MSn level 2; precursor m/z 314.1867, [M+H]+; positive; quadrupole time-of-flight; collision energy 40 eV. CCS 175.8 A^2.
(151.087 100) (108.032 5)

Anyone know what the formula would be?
C18H23N3O2
Annotate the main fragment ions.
151.087 C8H11N2O+; 108.032 C5H4N2O+
Structure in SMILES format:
Cc1ccc2c(c1)OC(C)CN2C(=O)c1cc(CC(C)C)n[nH]1
